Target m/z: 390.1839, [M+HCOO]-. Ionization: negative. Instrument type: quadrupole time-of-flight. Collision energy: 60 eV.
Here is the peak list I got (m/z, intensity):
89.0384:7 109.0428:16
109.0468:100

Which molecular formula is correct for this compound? C19H24FN3O2. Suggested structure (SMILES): O=C(Cc1cccc(F)c1)NCCNC(=O)N1CC2CC=CCC2C1.
